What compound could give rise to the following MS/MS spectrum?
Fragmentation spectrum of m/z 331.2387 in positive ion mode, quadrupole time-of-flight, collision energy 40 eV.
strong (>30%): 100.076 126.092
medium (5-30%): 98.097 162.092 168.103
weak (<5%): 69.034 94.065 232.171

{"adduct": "[M+H]+", "neutral_mass": "330.2307", "precursor_ion": "C20H31N2O2+", "fragments": "168.103 C9H14NO2+, 162.092 C10H12NO+, 126.092 C7H12NO+, 100.076 C5H10NO+, 98.097 C6H12N+", "formula": "C20H30N2O2", "smiles": "CC(CC(=O)N(CC(C)(C)C)c1ccccc1)N1CCCCC1=O"}
